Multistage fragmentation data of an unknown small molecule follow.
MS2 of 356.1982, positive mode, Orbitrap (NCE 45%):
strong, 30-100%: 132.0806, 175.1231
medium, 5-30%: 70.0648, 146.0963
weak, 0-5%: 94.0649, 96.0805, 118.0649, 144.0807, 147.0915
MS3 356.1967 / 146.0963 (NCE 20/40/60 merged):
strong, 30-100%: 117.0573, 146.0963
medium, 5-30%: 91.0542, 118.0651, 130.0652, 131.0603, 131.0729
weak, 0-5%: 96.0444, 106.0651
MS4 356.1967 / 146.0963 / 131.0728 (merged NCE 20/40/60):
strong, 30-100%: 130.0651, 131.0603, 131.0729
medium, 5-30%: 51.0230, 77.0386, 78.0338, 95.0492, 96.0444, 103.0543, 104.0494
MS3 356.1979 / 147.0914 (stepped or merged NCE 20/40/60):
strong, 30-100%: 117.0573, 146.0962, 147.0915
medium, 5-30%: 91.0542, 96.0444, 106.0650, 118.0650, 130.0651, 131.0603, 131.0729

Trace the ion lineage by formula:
C20H26N3O3+, minus C10H14N2O3 gives C10H12N+, minus CH3 gives C9H9N+
C20H26N3O3+, minus C11H15NO3 gives C9H11N2+
1. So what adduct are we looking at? [M+H]+
2. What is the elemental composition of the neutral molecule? C20H25N3O3
3. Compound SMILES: COc1ccc(NC(=O)CN2CCC(c3ccccn3)CC2)cc1OC
